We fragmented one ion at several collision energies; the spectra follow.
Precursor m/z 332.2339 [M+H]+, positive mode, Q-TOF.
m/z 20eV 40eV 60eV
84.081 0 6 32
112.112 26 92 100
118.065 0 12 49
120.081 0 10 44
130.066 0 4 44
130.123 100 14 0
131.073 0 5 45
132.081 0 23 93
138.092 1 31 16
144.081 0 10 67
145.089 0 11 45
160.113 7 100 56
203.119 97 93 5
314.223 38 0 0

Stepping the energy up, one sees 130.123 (C7H16NO+) lose its lead to 112.112 (C7H14N+).
1. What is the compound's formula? C19H29N3O2
2. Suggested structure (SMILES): CN1CCC(CNC(=O)N2CCCC2C(C)(C)O)c2ccccc21
